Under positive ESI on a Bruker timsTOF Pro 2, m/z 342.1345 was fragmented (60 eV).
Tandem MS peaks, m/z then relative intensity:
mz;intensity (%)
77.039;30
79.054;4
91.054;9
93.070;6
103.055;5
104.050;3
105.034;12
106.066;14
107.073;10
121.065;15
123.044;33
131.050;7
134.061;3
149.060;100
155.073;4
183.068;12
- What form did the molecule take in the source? [M+H]+
- Best-matching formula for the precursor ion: C19H20NO5+
- Main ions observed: 149.060 C9H9O2+; 123.044 C7H7O2+; 121.065 C8H9O+; 107.073 C7H9N+; 106.066 C7H8N+; 105.034 C7H5O+; 91.054 C7H7+; 77.039 C6H5+
- Anyone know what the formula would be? C19H19NO5
- What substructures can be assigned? ester, amide, methoxy, benzene ring
- Inferred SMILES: COC(=O)c1ccc(C)c(NC(=O)Cc2ccc3c(c2)OCCO3)c1
